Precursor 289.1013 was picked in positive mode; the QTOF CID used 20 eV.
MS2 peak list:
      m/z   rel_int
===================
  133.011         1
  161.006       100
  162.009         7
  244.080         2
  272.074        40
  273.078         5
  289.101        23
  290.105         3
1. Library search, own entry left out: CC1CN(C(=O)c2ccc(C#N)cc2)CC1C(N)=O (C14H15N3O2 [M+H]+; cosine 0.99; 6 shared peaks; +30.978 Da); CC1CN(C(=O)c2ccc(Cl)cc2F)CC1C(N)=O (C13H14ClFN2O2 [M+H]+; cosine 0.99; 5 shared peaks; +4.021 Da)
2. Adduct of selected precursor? [M+H]+
3. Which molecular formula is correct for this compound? C15H16N2O2S
4. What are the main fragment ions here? 272.074 C15H14NO2S+; 161.006 C9H5OS+
5. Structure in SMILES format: NC(=O)C1CCCN(C(=O)c2ccc3sccc3c2)C1
